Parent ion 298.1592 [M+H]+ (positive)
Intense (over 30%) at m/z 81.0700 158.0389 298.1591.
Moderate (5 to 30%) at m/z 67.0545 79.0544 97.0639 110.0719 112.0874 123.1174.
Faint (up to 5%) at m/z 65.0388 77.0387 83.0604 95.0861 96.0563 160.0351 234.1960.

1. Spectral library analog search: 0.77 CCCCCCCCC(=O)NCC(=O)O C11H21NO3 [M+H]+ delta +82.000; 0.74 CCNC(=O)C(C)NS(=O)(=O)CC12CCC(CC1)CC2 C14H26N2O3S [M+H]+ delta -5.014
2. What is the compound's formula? C14H23N3O2S
3. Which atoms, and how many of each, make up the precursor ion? C14H24N3O2S+
4. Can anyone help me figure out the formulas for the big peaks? 158.0389 C5H8N3OS+; 110.0719 C5H8N3+; 81.0700 C6H9+
5. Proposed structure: Cn1ccc(N(C)S(=O)(=O)CC23CCC(CC2)CC3)n1
6. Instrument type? Bruker timsTOF Pro 2
7. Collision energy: 20/40/60 eV combined
8. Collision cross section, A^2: 171.1
